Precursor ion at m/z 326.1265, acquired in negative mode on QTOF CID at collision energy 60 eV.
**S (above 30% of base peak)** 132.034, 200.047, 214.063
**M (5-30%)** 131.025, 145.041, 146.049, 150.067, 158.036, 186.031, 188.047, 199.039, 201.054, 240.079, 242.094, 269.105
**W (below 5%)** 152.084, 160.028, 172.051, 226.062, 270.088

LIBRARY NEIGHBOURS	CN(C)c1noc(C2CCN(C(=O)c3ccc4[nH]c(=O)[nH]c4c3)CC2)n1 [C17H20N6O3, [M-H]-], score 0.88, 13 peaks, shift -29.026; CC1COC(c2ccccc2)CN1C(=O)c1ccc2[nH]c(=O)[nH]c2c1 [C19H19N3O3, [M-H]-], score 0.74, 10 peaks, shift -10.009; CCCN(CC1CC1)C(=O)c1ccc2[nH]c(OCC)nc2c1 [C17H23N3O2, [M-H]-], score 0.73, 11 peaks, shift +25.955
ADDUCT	[M-H]-
NEUTRAL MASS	327.1331
CANDIDATE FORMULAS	C16H17N5O3 (+1.9 ppm), C12H22FNO8 (+2.5 ppm), C9H22N5O6P (+9.2 ppm); 41 CHNOPSFCl formulas within 10 ppm
FORMULA	C16H17N5O3
FRAGMENTS	242.094 C13H12N3O2-, 214.063 C11H8N3O2-, 200.047 C10H6N3O2-
RDBE	11
SMILES	Cc1noc(C2CCN(C(=O)c3ccc4[nH]c(=O)[nH]c4c3)CC2)n1
